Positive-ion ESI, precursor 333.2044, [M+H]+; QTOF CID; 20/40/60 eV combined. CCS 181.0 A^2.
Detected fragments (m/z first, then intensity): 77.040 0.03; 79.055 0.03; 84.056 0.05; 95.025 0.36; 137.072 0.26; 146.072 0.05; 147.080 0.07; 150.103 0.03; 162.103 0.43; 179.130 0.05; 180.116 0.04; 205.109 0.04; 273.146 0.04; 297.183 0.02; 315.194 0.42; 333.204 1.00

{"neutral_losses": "H2O (water) to 315.194", "formula": "C16H24N6O2", "smiles": "CCCn1nccc1C(=O)NCC1CC(c2nncn2C)CC1O"}
